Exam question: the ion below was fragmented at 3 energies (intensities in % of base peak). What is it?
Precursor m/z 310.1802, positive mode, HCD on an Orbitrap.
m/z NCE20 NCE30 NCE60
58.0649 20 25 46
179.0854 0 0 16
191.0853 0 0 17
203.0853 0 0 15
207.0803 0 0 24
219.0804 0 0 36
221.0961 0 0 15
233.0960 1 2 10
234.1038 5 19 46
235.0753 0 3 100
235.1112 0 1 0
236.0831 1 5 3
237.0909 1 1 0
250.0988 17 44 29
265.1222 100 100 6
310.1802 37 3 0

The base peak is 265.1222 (C18H17O2+) when the collision energy is low and 235.0753 (C16H11O2+) when it is high.
adduct: [M+H]+
fragments: 265.1222 C18H17O2+, 250.0988 C17H14O2+, 235.0753 C16H11O2+, 234.1038 C17H14O+, 233.0960 C17H13O+, 221.0961 C16H13O+, 219.0804 C16H11O+, 207.0803 C15H11O+
formula: C20H23NO2
np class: Alkaloids > Tyrosine alkaloids
name: Atherosperminine
smiles: COc1cc(CCN(C)C)c2ccc3ccccc3c2c1OC
main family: Annonaceae
